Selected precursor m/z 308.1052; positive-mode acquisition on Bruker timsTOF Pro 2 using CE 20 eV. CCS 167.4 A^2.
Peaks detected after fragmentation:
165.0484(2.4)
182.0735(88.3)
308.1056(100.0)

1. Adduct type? [M+H]+
2. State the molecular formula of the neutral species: C16H18ClNO3
3. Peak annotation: 182.0735 C10H13ClN+
4. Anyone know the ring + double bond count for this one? 8
5. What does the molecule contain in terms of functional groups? lactone; amide; benzene ring; aryl chloride
6. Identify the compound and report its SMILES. O=C(CC1COC(=O)C1)NC1(Cc2cccc(Cl)c2)CC1
